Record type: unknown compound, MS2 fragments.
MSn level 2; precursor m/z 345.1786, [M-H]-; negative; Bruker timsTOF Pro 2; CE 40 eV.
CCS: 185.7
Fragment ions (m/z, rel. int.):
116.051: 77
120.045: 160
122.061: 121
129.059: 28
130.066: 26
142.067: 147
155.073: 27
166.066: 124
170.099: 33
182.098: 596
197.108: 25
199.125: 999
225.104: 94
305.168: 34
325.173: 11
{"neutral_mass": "346.1857", "precursor_ion": "C20H23F2N2O-", "fragments": "182.098 C13H12N-; 142.067 C7H9FNO-; 120.045 C7H6NO-", "formula": "C20H24F2N2O", "rdbe": "9", "groups": "amide; benzene ring; indole; piperidine", "smiles": "O=C(C1CCCC(F)(F)C1)N1CCCCC1c1cc2ccccc2[nH]1", "name": "2-[1-(3,3-difluorocyclohexanecarbonyl)piperidin-2-yl]-1H-indole"}
